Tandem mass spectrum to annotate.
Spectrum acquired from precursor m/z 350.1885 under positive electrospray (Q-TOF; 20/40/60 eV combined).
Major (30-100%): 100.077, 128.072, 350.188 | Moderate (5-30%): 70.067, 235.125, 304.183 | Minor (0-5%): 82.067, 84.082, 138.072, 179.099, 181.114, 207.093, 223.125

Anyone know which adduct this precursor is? [M+H]+. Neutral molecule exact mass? 349.1802. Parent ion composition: C18H25FN3O3+. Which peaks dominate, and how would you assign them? 304.183 C17H23FN3O+, 235.125 C13H16FN2O+, 128.072 C6H10NO2+, 100.077 C5H10NO+, 70.067 C4H8N+. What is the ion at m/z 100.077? C5H10NO+. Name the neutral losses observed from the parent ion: CH2O2 (formic acid (or H2O + CO)) to 304.183. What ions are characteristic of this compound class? 70.067 = pyrrolinium (proline/pyrrolidine immonium). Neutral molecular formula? C18H24FN3O3. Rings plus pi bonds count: 8. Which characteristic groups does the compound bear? carboxylic acid, amide, tertiary amine, aniline nitrogen, benzene ring, piperazine, pyrrolidine. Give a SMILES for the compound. O=C(O)C1CCCN1CCC(=O)N1CCN(c2ccc(F)cc2)CC1.
